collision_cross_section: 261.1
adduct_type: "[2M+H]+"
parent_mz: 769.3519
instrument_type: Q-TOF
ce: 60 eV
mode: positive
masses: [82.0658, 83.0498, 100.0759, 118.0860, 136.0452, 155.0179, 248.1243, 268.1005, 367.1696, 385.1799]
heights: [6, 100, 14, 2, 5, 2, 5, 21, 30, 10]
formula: C18H28N2O5S
precursor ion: C36H57N4O10S2+
fragments: 268.1005 C13H18NO3S+; 100.0759 C5H10NO+; 83.0498 C5H7O+; 82.0658 C5H8N+
smiles: CCN(CC)S(=O)(=O)c1ccc(CCC(=O)NCC2(O)CCOC2)cc1
